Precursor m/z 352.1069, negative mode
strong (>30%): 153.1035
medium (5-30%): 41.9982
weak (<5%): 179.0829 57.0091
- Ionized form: [M+HCOO]-
- Molecular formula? C15H18ClN3O2
- Formula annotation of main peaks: 153.1035 C8H13N2O-, 41.9982 CNO-
- Characteristic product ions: 41.9982 = cyanate
- What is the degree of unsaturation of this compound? 8
- Classification: N-phenylureas
- Canonical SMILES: c1(NC(=O)NNC(=O)C2C3CCCCC32)ccc(Cl)cc1
- Instrument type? Orbitrap ID-X
- Which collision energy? 60% (normalized)
